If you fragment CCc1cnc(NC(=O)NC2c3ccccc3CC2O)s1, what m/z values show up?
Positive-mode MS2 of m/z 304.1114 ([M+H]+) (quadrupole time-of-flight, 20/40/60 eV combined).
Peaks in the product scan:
strong (>30%): 155.028 133.065 129.048
medium (5-30%): 150.092 172.054 105.070 87.026 114.025
CCS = 168.7
